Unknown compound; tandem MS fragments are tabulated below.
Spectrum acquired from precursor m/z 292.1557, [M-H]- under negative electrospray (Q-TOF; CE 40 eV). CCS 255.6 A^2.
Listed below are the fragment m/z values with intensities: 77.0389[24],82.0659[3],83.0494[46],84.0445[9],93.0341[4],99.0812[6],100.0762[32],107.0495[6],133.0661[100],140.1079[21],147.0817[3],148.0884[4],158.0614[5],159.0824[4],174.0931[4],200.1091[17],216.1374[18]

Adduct [M-H]- -> M = 292.1557 + 1.0073 = 293.1630 Da
14 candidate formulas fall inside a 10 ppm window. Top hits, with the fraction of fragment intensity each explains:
C16H23NO4 +0.9 ppm, 100%
C10H24N5O3P +4.4 ppm, 64%
C9H20FN7O3 +6.2 ppm, 67%
C14H20FN5O -7.5 ppm, 100%
C16H24ClN3 -9.9 ppm, 80%
Parsimony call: C16H23NO4 (+0.9 ppm, RDBE 6) beats C14H20FN5O, which covers the fragments equally but needs more heteroatom kinds.
Assigned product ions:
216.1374 C14H18NO-, loss of C2H4O3
200.1091 C13H14NO-, loss of C3H8O3
140.1079 C8H14NO-, loss of C8H8O3
133.0661 C9H9O-, loss of C7H13NO3
100.0762 C5H10NO-, loss of C11H12O3
83.0494 C5H7O-, loss of C11H15NO3
77.0389 C6H5-, loss of C10H17NO4
The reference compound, COc1ccccc1C(C)(C)NC(=O)C(C(=O)O)C(C)C, has the formula C16H23NO4.
